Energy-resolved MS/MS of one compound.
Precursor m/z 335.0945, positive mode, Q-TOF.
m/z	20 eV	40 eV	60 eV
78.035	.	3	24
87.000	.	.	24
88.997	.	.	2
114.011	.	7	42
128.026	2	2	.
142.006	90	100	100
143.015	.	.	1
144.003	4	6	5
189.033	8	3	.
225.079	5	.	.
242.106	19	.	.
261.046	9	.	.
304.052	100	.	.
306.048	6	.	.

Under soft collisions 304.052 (C11H15ClN3O3S+) leads; under hard collisions 142.006 (C6H5ClNO+) leads.
ADDUCT	[M+H]+
FRAGMENTS	304.052 C11H15ClN3O3S+; 242.106 C11H17ClN3O+; 142.006 C6H5ClNO+; 78.035 C5H4N+
FORMULA	C12H19ClN4O3S
SMILES	CNS(=O)(=O)NC1CCN(C(=O)c2cc(Cl)cn2C)CC1
NAME	{[1-(4-chloro-1-methyl-1H-pyrrole-2-carbonyl)piperidin-4-yl]sulfamoyl}(methyl)amine
